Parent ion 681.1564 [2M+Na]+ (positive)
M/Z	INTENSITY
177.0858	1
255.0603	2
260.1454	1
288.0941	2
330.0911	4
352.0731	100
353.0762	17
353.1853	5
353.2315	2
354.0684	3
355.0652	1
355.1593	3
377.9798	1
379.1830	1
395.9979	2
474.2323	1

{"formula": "C16H15N3O3S", "instrument": "Bruker timsTOF Pro 2", "collision_energy": "60 eV", "ccs": "253.2"}
